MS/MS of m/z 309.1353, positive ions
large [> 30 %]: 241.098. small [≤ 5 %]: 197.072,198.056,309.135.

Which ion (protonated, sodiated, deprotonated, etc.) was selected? [M+H]+
Neutral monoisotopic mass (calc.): 308.1273
Chemical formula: C17H16N4O2
Parent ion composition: C17H17N4O2+
Identify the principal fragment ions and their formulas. 241.098 C14H13N2O2+
Propose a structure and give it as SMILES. O=C(NCCn1ccnc1)c1ccc(-c2ccccc2)[nH]c1=O
Which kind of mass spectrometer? Bruker timsTOF Pro 2
CE: 20 eV
Collision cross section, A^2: 178.3
